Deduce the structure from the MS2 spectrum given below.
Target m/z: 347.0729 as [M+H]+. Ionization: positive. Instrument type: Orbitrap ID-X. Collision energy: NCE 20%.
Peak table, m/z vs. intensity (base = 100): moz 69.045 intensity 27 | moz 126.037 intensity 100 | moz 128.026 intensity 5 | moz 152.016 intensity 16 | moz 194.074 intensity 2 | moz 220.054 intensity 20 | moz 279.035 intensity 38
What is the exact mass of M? 346.0655. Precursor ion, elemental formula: C16H16ClN4OS+. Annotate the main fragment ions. 279.035 C13H12ClN2OS+, 220.054 C10H10N3OS+, 152.016 C7H6NOS+, 128.026 C6H7ClN+, 126.037 C6H8NS+, 69.045 C3H5N2+. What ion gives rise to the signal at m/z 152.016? C7H6NOS+. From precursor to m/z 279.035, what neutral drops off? C3H4N2. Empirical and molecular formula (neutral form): C16H15ClN4OS. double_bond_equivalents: 11. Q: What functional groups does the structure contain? urea, benzene ring, thiophene, pyrazole, aryl chloride. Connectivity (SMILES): O=C(NCC(c1ccsc1)n1cccn1)Nc1ccccc1Cl.
